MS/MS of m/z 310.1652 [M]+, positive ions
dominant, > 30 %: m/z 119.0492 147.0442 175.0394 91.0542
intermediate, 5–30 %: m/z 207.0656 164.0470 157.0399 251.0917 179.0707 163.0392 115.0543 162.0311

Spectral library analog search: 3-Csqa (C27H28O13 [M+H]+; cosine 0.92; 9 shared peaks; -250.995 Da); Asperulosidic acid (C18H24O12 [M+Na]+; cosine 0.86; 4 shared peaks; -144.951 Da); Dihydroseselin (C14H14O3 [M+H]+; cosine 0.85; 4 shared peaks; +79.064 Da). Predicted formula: C16H24NO5+. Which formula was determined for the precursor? C16H24NO5+. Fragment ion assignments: 207.0656 C11H11O4+; 175.0394 C10H7O3+; 147.0442 C9H7O2+; 119.0492 C8H7O+; 91.0542 C7H7+. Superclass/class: Cinnamic acids and derivatives / Hydroxycinnamic acids and derivatives. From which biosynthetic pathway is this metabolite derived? Shikimates and Phenylpropanoids > Phenylpropanoids (C6-C3) > Cinnamic acids and derivatives. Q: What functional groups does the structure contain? ester; phenol; methoxy; quaternary ammonium; benzene ring. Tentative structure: COc1cc(C=CC(=O)OCC[N+](C)(C)C)cc(OC)c1O. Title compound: sinapine iodide. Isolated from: Arabidopsis thaliana, Brassica napus, among others. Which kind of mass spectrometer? Orbitrap ID-X. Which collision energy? NCE 60%.
